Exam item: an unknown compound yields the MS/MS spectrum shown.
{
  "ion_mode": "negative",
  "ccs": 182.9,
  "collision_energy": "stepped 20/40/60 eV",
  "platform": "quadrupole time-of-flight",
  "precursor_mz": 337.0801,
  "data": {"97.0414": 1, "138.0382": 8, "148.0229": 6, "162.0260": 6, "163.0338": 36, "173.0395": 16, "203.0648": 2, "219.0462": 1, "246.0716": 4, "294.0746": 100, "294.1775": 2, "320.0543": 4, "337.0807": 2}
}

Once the [M-H]- adduct is accounted for, M = 337.0801 + 1.0073 = 338.0874 Da.
Within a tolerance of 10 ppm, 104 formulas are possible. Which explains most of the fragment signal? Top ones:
C14H18N4O2S2 +0.8 ppm, 98%
C13H20ClFN2O3S +1.9 ppm, 96%
C12H20FN2O4PS +2.5 ppm, 96%
Fragment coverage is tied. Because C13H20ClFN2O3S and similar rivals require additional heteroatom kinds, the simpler C14H18N4O2S2 is chosen (+0.8 ppm; RDBE 8).
Annotated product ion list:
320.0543 C14H14N3O2S2-, loss of ammonia (H3N)
294.0746 C13H16N3OS2-, loss of isocyanic acid (CHNO)
246.0716 C12H12N3OS-, loss of C2H5NOS
163.0338 C8H7N2S-, loss of C6H10N2O2S
162.0260 C8H6N2S-, loss of C6H11N2O2S
148.0229 C8H6NS-, loss of C6H11N3O2S
These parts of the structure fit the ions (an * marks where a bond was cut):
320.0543 *C(=O)NC(CCSC)C(=O)Nc1nc2c(C)cccc2s1
294.0746 *NC(CCSC)C(=O)Nc1nc2c(C)cccc2s1
246.0716 *CCC(N*)C(=O)Nc1nc2c(C)cccc2s1
163.0338 *Nc1nc2c(C)cccc2s1
Note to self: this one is CSCCC(NC(N)=O)C(=O)Nc1nc2c(C)cccc2s1, C14H18N4O2S2.
